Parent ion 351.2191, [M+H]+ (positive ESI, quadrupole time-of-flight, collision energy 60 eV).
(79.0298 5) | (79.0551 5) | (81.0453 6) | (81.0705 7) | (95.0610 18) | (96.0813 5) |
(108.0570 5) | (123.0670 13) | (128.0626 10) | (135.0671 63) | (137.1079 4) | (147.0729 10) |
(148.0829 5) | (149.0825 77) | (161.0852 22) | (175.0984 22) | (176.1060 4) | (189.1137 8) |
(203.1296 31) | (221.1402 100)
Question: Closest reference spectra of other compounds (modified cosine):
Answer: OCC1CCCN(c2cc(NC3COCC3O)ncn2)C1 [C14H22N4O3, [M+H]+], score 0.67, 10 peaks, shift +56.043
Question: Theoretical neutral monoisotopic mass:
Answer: 350.2107
Question: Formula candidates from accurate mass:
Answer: C13H28ClFN8 (+2.5 ppm), C21H26N4O (+3.3 ppm), C17H32ClFN2O2 (-5.2 ppm), C16H26F4N4 (+7.0 ppm); 26 CHNOPSFCl formulas within 10 ppm
Question: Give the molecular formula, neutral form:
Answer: C21H26N4O
Question: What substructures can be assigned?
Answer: alcohol; benzene ring; piperidine; pyrimidine
Question: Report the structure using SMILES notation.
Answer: C1CCN(c2cc(N3CC=C(c4ccccc4)CC3)ncn2)CC1CO
